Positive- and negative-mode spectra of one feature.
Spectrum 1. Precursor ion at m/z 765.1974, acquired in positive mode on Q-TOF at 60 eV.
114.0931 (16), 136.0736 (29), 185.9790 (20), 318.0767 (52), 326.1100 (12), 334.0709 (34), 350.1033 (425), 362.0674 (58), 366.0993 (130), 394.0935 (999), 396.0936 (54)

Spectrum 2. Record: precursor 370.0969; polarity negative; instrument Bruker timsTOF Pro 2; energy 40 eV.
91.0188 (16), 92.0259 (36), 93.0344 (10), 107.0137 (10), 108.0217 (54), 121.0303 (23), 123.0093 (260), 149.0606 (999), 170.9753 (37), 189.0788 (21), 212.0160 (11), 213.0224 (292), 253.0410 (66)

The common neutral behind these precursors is 371.1041 from 765.1974 as [2M+Na]+; 371.1042 from 370.0969 as [M-H]-.
Formula: C16H21NO7S
Fragments: from the [2M+Na]+ precursor, 394.0935 C16H21NNaO7S+; 366.0993 C15H21NNaO6S+; 362.0674 C15H17NNaO6S+; 350.1033 C15H21NNaO5S+; 318.0767 C14H17NNaO4S+
Smiles: C1CCC(COC)(C(=O)O)N1S(=O)(=O)c1cccc2c1OCCCO2
Name: 1-(3,4-dihydro-2H-1,5-benzodioxepine-6-sulfonyl)-2-(methoxymethyl)pyrrolidine-2-carboxylic acid
